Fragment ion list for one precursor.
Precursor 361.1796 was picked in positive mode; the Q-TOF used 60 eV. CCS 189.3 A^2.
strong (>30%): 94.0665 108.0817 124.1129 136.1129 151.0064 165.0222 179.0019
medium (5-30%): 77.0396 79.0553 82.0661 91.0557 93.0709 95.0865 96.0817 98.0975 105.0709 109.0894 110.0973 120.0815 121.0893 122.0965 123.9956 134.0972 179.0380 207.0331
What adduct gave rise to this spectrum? [M+H]+. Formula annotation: C19H25ClN4O. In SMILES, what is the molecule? CN1CCCC12CCN(CCC(=O)Nc1ccc(C#N)c(Cl)c1)CC2.
